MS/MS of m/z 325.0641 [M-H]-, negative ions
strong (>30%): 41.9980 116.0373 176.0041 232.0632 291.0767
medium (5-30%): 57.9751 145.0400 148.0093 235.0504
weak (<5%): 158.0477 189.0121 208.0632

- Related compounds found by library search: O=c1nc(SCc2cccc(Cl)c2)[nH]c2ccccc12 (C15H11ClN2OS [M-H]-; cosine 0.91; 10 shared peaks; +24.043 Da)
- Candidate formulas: C10H8F6N6 (-0.3 ppm), C9H18N4O5S2 (-1.5 ppm), C20H10F4 (-1.5 ppm), C10H16F5O4P (+2.3 ppm), C17H14N2O3S (-3.5 ppm); 43 CHNOPSFCl formulas within 5 ppm
- Composition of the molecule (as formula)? C17H14N2O3S
- Label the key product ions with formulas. 189.0121 C9H5N2OS-, 176.0041 C8H4N2OS-, 148.0093 C7H4N2S-, 145.0400 C8H5N2O-, 116.0373 C7H4N2-, 41.9980 CNO-
- Which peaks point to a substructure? 41.9980 = cyanate
- SMILES: COC(=O)c1ccc(CSc2nc(=O)c3ccccc3[nH]2)cc1
- Instrument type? Orbitrap ID-X
- CE: NCE 60
